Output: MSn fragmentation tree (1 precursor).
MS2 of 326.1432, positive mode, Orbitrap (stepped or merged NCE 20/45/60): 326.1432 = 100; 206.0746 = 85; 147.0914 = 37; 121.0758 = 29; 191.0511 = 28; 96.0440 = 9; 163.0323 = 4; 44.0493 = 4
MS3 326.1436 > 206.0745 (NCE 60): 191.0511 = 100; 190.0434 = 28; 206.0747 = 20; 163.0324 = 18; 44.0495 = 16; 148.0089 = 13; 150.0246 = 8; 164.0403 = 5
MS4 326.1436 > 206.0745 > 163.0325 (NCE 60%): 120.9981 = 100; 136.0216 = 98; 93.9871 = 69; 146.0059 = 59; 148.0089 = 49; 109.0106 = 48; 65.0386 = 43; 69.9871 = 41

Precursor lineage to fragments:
C17H20N5S+ -(C7H8N2)-> C10H12N3S+ -(C2H5N)-> C8H7N2S+
Adduct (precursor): [M+H]+. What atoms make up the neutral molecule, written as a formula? C17H19N5S. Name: 6-Ethyl-4-(4-(pyridin-2-yl)piperazin-1-yl)thieno[2,3-d]pyrimidine. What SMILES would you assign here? CCc1cc2c(N3CCN(c4ccccn4)CC3)ncnc2s1.
